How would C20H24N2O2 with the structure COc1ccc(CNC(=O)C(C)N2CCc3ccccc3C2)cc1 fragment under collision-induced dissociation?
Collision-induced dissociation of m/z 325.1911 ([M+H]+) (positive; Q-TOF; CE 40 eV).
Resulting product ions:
160.113 | 100 [C11H14N+] / 121.065 | 42 [C8H9O+] / 117.070 | 7 [C9H9+] / 119.086 | 3 [C9H11+]
CCS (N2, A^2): 185.2
